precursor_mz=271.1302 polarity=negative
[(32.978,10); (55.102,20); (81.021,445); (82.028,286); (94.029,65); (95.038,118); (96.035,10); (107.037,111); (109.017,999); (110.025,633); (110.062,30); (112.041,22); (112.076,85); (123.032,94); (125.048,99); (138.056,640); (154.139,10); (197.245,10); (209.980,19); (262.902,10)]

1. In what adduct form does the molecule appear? [M-H]-
2. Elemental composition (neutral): C12H20N2O5
3. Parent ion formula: C12H19N2O5-
4. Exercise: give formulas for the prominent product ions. 138.056 C7H8NO2-; 112.076 C6H10NO-; 110.025 C5H4NO2-; 109.017 C5H3NO2-; 107.037 C6H5NO-; 95.038 C5H5NO-; 94.029 C5H4NO-; 82.028 C4H4NO-
5. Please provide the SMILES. CCN1CC(C(=O)N(CCOC)CC(=O)O)CC1=O
6. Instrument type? Bruker timsTOF Pro 2
7. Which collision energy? 60 eV
8. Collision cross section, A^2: 168.0
